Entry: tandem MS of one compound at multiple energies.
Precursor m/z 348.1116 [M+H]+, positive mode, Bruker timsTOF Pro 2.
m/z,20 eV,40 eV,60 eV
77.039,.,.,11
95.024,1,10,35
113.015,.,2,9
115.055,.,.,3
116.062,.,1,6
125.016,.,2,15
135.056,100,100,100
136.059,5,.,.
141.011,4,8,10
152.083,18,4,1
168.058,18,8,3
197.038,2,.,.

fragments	168.058 C9H11ClN+; 135.056 C7H7N2O+; 125.016 C7H6Cl+; 95.024 C4H3N2O+; 77.039 C6H5+
formula	C17H18ClN3O3
smiles	CCC(NC(=O)c1cnn(C2CC2)c1)(C(=O)O)c1ccc(Cl)cc1
